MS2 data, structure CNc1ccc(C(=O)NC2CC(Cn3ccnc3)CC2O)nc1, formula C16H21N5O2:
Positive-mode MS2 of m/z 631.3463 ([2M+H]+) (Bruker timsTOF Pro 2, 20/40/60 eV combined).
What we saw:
strong:
316.178 [C16H22N5O2+]
medium:
248.139 [C13H18N3O2+]	135.056 [C7H7N2O+]	107.062 [C6H7N2+]
weak:
97.067	182.129 [C9H16N3O+]	153.067
